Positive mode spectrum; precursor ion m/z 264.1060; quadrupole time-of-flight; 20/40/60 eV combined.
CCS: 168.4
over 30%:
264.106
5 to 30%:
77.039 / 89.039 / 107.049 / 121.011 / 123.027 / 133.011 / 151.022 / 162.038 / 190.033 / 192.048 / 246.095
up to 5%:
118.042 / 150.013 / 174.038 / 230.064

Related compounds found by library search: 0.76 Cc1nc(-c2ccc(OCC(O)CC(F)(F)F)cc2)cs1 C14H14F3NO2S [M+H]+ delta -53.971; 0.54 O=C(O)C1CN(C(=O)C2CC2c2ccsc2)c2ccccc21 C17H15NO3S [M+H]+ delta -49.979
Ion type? [M+H]+
Based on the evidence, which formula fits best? C14H17NO2S
What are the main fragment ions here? 192.048 C10H10NOS+; 190.033 C10H8NOS+; 107.049 C7H7O+
What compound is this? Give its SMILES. Cc1nc(-c2ccc(OCC(C)(C)O)cc2)cs1
